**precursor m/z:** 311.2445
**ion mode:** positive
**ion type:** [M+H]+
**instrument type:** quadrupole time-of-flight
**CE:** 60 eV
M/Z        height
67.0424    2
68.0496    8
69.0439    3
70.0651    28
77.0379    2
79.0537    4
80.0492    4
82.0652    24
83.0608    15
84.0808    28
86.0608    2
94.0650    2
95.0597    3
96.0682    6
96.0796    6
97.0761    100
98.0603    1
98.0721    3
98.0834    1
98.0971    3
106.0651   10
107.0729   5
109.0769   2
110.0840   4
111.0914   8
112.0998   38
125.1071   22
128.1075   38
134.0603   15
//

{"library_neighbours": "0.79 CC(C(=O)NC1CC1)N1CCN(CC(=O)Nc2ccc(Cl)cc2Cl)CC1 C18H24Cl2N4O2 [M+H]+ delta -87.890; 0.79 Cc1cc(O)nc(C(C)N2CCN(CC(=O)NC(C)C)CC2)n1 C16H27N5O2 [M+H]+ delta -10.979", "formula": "C16H30N4O2", "smiles": "CC1COCCN1CCN1CCN(CC(=O)NC2CC2)CC1", "name": "N-cyclopropyl-2-{4-[2-(3-methylmorpholin-4-yl)ethyl]piperazin-1-yl}acetamide"}
